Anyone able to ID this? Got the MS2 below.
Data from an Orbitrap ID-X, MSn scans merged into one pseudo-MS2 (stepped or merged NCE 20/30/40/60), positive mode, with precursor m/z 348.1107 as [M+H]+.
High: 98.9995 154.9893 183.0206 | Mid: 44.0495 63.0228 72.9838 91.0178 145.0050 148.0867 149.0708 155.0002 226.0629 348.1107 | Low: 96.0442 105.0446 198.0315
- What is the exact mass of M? 347.1037
- What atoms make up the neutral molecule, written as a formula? C17H18ClN3O3
- Number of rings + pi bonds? 10
- Moieties: amide; benzene ring; pyridine; aryl chloride
- Resolved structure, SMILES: CCOc1ccc(C(=O)NCCNC(=O)c2ccccn2)cc1Cl
- So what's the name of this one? N-{2-[(3-chloro-4-ethoxybenzoyl)amino]ethyl}-2-pyridinecarboxamide
